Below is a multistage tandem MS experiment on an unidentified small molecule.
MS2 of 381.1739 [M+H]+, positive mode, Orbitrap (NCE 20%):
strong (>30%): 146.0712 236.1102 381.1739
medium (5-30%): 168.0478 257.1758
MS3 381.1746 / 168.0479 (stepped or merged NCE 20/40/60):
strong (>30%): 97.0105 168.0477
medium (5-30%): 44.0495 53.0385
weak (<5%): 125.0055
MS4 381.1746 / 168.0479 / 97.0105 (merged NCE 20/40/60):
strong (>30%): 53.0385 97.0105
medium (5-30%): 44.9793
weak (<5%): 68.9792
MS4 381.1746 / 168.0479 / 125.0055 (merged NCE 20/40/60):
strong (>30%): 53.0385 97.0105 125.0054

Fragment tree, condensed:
C21H25N4OS+, minus C13H15N3 gives C8H10NOS+, minus C3H5NO gives C5H5S+
C21H25N4OS+, minus C13H15N3 gives C8H10NOS+, minus C2H5N gives C6H5OS+
FORMULA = C21H24N4OS
SMILES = O=C(Cc1cccs1)N(CCn1ccc(-c2ccncc2)n1)C1CCCC1
